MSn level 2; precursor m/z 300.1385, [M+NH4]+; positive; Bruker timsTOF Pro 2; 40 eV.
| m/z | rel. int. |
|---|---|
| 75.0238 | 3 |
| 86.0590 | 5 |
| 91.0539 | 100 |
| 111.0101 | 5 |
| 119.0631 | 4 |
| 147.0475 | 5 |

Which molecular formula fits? C13H18N2O3S. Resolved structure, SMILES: c1cc(S(=O)(=O)N(CCC#N)CCOC)ccc1C. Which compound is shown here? N-(2-cyanoethyl)-N-(2-methoxyethyl)-4-methylbenzene-1-sulfonamide.
